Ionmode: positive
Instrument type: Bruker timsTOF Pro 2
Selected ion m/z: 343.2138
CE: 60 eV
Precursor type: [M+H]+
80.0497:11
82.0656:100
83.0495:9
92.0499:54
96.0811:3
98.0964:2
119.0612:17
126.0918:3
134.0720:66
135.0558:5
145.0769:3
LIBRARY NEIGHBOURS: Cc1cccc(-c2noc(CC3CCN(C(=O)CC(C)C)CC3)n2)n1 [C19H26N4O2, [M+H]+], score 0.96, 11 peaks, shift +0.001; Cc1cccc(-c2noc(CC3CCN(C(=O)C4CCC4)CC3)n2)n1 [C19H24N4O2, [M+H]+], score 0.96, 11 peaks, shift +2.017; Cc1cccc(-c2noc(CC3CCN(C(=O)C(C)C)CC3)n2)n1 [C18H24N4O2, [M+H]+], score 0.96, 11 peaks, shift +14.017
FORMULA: C19H26N4O2
FRAGMENTS: 134.0720 C7H8N3+; 119.0612 C7H7N2+; 92.0499 C6H6N+; 82.0656 C5H8N+; 80.0497 C5H6N+
RDBE: 9
SMILES: CCCCC(=O)N1CCC(Cc2nc(-c3cccc(C)n3)no2)CC1
NAME: 1-(4-{[3-(6-methylpyridin-2-yl)-1,2,4-oxadiazol-5-yl]methyl}piperidin-1-yl)pentan-1-one
